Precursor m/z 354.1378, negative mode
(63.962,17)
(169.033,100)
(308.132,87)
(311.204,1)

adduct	[M+HCOO]-
formula	C16H23NO3S
fragments	308.132 C16H22NO3S-; 169.033 C8H9O2S-; 63.962 O2S-
smiles	Cc1ccc(S(=O)(=O)CCC(=O)NC2CCCC2)c(C)c1
instrument	Bruker timsTOF Pro 2
collision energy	20/40/60 eV combined
ccs	181.9
